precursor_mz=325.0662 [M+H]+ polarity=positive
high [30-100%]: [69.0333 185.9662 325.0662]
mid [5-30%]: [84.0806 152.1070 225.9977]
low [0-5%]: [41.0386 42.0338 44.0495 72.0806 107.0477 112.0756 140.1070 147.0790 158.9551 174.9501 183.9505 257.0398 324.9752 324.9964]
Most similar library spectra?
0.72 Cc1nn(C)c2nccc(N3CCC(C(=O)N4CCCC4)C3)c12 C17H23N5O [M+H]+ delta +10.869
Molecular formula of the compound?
C13H17BrN4O
Translate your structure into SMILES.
CN(CC1CN(c2ncc(Br)cn2)C1)C(=O)C1CC1
Instrument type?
Orbitrap ID-X
Energy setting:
stepped or merged NCE 20/45/60
